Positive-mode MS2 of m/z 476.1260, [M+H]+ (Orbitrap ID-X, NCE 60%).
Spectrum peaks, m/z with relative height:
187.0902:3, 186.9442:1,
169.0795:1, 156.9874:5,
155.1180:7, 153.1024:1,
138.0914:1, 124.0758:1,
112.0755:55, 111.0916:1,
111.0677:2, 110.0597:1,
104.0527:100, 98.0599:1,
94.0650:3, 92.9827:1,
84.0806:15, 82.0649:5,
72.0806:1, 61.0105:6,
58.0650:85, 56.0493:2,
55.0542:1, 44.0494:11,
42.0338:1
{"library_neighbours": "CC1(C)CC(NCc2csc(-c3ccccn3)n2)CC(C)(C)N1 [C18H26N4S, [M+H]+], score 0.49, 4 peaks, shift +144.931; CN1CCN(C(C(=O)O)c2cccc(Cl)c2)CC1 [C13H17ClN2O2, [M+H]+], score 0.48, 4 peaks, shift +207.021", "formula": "C20H30ClN3O2S3", "precursor_ion": "C20H31ClN3O2S3+", "fragments": "112.0755 C6H10NO+; 104.0527 C4H10NS+; 58.0650 C3H8N+", "name": "6H05", "smiles": "CN(C)CCSSCCNC(=O)C1CCN(C(=O)CSc2ccc(Cl)cc2)CC1"}
